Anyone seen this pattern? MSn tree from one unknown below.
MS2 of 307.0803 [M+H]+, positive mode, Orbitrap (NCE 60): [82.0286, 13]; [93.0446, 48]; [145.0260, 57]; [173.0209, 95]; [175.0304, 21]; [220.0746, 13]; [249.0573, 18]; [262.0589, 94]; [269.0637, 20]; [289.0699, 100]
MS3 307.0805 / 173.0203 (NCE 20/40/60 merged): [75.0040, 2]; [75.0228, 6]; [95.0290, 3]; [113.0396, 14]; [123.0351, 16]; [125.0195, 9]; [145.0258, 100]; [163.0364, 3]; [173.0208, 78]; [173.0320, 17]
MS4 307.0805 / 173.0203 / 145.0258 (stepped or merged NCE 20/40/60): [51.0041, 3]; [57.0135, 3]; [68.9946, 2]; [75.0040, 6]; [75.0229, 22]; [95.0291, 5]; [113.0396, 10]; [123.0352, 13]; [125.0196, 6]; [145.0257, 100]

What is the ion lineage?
C14H10F3N4O+, minus C6H6N4 gives C8H4F3O+, minus CO gives C7H4F3+
- From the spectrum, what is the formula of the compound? C14H9F3N4O
- Enter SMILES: O=C(Nc1cccn2cnnc12)c1cccc(C(F)(F)F)c1
- Assigned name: N-{[1,2,4]TRIAZOLO[4,3-A]PYRIDIN-8-YL}-3-(TRIFLUOROMETHYL)BENZAMIDE
